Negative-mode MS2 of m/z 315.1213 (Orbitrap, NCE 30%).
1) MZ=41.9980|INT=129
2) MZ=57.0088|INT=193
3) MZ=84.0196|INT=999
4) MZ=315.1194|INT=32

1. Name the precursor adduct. [M-H]-
2. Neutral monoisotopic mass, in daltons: 316.1284
3. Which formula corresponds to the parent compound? C14H16N6O3
4. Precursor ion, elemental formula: C14H15N6O3-
5. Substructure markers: 41.9980 = cyanate
6. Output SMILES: c1(C=NNC(=O)c2nonc2N)ccc(N2CCOCC2)cc1
